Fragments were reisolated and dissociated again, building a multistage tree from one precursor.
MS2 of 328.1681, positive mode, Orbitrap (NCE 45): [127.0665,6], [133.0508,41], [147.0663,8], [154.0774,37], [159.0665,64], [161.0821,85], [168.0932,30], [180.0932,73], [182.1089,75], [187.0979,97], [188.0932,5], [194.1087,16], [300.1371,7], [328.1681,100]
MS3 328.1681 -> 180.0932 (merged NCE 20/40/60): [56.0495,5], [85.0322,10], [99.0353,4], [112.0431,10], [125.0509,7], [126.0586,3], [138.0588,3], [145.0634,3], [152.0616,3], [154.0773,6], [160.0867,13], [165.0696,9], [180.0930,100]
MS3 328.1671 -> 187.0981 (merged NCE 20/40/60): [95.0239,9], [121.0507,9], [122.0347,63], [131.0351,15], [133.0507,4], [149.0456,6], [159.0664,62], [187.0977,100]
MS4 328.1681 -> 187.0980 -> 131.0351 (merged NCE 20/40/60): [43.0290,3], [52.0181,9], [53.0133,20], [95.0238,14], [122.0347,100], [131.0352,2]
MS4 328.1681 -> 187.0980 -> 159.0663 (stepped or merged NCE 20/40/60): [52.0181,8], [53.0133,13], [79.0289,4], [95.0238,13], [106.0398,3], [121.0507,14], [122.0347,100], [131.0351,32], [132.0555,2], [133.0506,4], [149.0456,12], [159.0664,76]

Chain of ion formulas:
C16H19FN7+ -(C7H8N4)-> C9H11FN3+
C16H19FN7+ -(C6H8FN3)-> C10H11N4+ -(C4H8)-> C6H3N4+
C16H19FN7+ -(C6H8FN3)-> C10H11N4+ -(C2H4)-> C8H7N4+
Adduct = [M+H]+
Formula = C16H18FN7
Smiles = CCc1ncnc(N2CCCN(c3nccc(C#N)n3)CC2)c1F
